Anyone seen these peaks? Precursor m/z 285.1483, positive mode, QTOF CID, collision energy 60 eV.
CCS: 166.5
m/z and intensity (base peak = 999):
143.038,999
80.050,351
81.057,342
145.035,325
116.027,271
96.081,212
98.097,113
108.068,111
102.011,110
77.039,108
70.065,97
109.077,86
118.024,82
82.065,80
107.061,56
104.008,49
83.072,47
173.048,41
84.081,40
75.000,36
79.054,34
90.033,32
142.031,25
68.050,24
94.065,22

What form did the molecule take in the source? [M+H]+. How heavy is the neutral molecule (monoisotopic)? 284.1404. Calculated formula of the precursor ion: C13H22ClN4O+. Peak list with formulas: 143.038 C6H8ClN2+; 109.077 C6H9N2+; 108.068 C6H8N2+; 98.097 C6H12N+; 96.081 C6H10N+; 81.057 C5H7N+; 80.050 C5H6N+; 70.065 C4H8N+. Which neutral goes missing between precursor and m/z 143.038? C7H14N2O. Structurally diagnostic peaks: 70.065 = pyrrolinium (proline/pyrrolidine immonium). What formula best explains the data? C13H21ClN4O. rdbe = 5. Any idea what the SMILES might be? Cc1nn(CC(=O)NCC2CCN(C)C2)c(C)c1Cl. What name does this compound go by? 2-(4-chloro-3,5-dimethyl-1H-pyrazol-1-yl)-N-[(1-methylpyrrolidin-3-yl)methyl]acetamide.
